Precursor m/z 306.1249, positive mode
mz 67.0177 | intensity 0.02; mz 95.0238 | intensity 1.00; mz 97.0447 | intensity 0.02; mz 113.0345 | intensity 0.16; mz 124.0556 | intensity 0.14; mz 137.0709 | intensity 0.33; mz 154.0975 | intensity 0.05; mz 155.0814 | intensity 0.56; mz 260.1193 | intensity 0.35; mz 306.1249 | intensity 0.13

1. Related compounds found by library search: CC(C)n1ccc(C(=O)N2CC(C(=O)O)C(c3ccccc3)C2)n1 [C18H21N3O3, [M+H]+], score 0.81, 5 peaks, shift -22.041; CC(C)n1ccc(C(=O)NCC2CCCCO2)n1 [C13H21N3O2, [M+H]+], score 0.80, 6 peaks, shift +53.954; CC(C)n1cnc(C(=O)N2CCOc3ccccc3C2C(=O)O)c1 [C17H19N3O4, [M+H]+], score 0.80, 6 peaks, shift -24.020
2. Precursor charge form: [M+H]+
3. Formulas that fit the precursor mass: C15H16FN3O3 (+0.2 ppm), C12H21Cl2N5 (+0.7 ppm), C10H17ClFN7O (+3.0 ppm), C9H22Cl2FN5O (-3.0 ppm); 19 CHNOPSFCl formulas within 5 ppm
4. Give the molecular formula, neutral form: C15H16FN3O3
5. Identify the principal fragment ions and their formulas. 260.1193 C14H15FN3O+, 137.0709 C7H9N2O+, 95.0238 C4H3N2O+
6. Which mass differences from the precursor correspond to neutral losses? CH2O2 (formic acid (or H2O + CO)) to 260.1193
7. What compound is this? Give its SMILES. CC(C)n1ccc(C(=O)NC(C(=O)O)c2ccccc2F)n1
8. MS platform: Orbitrap ID-X
9. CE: merged NCE 15/20/60
